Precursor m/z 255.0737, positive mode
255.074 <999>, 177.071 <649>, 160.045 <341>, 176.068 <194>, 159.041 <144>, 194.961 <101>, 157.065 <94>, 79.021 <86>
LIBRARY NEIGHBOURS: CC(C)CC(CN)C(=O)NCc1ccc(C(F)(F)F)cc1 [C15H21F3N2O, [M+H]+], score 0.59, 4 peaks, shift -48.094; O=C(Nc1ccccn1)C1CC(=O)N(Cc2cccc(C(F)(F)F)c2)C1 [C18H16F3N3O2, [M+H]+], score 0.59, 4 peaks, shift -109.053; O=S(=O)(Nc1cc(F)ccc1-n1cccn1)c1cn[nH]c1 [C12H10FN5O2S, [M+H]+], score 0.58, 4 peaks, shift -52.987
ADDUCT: [M+Na]+
NEUTRAL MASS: 232.0848
FORMULA: C12H12N2O3
SMILES: COc1ccc(C)cc1-n1ccc(C(=O)O)n1
INSTRUMENT: Orbitrap ID-X
COLLISION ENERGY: 20% (normalized)
